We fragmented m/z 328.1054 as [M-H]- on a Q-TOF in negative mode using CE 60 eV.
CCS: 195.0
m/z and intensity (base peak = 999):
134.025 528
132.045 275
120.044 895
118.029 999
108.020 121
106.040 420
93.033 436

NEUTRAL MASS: 329.1124
FRAGMENTS: 134.025 C7H4NO2-; 132.045 C8H6NO-; 120.044 C7H6NO-; 118.029 C7H4NO-; 108.020 C4H2N3O-; 106.040 C5H4N3-
FORMULA: C15H15N5O4
SMILES: NC(=O)CCn1ccc(NC(=O)Cn2c(=O)oc3ccccc32)n1
